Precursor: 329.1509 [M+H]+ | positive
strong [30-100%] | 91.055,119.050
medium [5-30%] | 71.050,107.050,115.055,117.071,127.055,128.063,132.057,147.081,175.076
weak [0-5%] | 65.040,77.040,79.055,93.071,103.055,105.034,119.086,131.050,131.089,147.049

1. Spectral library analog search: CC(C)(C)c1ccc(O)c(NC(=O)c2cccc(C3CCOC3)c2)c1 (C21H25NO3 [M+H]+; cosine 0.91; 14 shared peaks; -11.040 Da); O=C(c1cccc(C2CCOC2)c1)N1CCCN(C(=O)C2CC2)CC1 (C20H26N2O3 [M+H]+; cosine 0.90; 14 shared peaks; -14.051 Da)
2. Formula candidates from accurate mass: C16H25O5P (-1.0 ppm), C12H26Cl2N4O2 (+1.0 ppm), C9H25N6O3PS (-3.1 ppm), C18H20N2O4 (+4.0 ppm); 50 CHNOPSFCl formulas within 10 ppm
3. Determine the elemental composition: C18H20N2O4
4. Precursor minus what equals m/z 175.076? C7H10N2O2
5. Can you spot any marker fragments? 91.055 = benzyl/tropylium
6. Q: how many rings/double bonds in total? 10
7. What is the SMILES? N1C(=O)CC(N(C(=O)c2cccc(C3CCOC3)c2)C2CC2)C1=O
8. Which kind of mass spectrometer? Bruker timsTOF Pro 2
9. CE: 60 eV
10. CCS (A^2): 175.9
